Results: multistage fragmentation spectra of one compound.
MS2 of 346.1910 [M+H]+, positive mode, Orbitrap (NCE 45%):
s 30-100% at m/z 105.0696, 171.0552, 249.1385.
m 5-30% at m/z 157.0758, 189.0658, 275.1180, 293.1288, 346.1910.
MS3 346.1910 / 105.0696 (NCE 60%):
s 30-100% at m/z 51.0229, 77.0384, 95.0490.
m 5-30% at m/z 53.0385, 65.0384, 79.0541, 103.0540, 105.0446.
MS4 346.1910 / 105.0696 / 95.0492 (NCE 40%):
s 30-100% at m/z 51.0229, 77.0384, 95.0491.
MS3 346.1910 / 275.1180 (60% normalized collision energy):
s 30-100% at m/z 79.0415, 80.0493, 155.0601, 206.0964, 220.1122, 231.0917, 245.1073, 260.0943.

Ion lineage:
C22H24N3O+, minus C14H15N3O gives C8H9+
C22H24N3O+, minus C4H9N gives C18H15N2O+
FORMULA: C22H23N3O
SMILES: Cc1ccccc1Cn1cc(-c2ccncc2)cc1C(=O)NCC1CC1
NAME: N-(CYCLOPROPYLMETHYL)-1-[(2-METHYLPHENYL)METHYL]-4-(PYRIDIN-4-YL)-1H-PYRROLE-2-CARBOXAMIDE
